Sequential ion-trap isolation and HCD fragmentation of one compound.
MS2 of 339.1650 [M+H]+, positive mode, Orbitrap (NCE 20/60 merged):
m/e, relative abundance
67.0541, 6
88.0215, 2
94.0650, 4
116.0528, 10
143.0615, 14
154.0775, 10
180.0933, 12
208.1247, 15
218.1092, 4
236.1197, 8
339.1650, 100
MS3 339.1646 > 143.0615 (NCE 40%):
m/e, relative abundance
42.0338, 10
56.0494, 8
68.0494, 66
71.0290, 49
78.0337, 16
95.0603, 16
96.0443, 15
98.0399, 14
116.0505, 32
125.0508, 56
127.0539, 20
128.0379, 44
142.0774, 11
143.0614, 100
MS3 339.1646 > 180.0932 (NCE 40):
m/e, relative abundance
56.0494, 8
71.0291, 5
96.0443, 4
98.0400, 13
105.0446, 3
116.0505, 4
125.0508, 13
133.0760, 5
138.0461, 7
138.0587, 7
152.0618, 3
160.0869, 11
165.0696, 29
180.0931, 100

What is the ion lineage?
C16H24FN4OS+ -(C7H13NOS)-> C9H11FN3+
So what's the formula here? C16H23FN4OS. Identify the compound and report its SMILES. CCc1ncnc(N2CCCC(C(=O)N3CCSCC3)C2)c1F. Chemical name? 4-[1-(6-ethyl-5-fluoropyrimidin-4-yl)piperidine-3-carbonyl]thiomorpholine.
